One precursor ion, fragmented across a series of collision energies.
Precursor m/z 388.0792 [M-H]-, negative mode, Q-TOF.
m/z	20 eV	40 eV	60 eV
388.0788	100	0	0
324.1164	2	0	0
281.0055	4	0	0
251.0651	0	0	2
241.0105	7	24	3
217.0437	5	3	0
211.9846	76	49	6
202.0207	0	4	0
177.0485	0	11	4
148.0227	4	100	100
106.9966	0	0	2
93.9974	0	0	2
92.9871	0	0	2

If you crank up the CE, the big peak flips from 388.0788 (C18H18N3O3S2-) to 148.0227 (C8H6NS-).
{"formula": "C18H19N3O3S2", "smiles": "Cc1ccc(NC(=O)CN(C)S(=O)(=O)c2ccc3nc(C)sc3c2)cc1"}
